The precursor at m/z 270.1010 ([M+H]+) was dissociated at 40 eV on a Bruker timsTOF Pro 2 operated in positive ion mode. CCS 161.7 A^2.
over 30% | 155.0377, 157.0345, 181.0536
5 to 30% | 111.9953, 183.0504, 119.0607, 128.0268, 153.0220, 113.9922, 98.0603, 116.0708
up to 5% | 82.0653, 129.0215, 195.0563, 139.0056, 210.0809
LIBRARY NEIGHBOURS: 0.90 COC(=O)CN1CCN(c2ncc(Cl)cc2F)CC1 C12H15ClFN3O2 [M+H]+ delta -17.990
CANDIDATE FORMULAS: C12H16ClN3O2 (+2.3 ppm), C11H16N3O3P (+3.0 ppm), C8H14F3N5S (+5.7 ppm); 20 CHNOPSFCl formulas within 10 ppm
FORMULA: C12H16ClN3O2
FRAGMENTS: 181.0536 C9H10ClN2+, 155.0377 C7H8ClN2+, 153.0220 C7H6ClN2+, 119.0607 C7H7N2+, 111.9953 C5H3ClN+
SMILES: O=C(O)CCN1CCN(c2ccc(Cl)cn2)CC1
